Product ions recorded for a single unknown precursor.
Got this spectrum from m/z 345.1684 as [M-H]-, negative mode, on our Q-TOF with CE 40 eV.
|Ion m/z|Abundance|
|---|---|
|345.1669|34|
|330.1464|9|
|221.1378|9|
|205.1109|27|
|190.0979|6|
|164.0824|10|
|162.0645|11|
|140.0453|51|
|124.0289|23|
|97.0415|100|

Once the [M-H]- adduct is accounted for, M = 345.1684 + 1.0073 = 346.1757 Da.
With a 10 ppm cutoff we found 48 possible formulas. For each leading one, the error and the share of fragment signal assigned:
C16H22N6O3 +1.0 ppm, 100%
C13H23FN6O4 -2.3 ppm, 100%
C11H23ClN10O +3.4 ppm, 100%
C15H26N2O7 +4.8 ppm, 100%
Fragments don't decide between C16H22N6O3 and C15H26N2O7 here. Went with C16H22N6O3 (+1.0 ppm, RDBE 9).
Observed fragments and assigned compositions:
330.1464 C15H18N6O3-, loss of a methyl radical (CH3)
205.1109 C10H13N4O-, loss of C6H8N2O2
164.0824 C8H10N3O-, loss of C8H11N3O2
140.0453 C5H6N3O2-, loss of C11H15N3O
97.0415 C4H5N2O-, loss of C12H16N4O2
Identification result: 2-(dimethylamino)-6-[1-(5-methoxy-1-methyl-1H-pyrazole-4-carbonyl)pyrrolidin-3-yl]pyrimidin-4-ol (C16H22N6O3) with SMILES COc1c(C(=O)N2CCC(c3cc(O)nc(N(C)C)n3)C2)cnn1C.
